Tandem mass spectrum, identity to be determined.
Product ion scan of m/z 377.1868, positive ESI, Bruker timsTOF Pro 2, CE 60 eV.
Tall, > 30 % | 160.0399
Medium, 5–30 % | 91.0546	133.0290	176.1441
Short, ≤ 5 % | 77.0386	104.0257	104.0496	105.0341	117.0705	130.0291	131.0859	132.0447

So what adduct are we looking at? [M+H]+. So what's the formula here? C23H24N2O3. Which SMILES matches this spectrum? c1cccc(CC2CCN(C(=O)CCN3C(=O)c4ccccc4C3=O)CC2)c1.
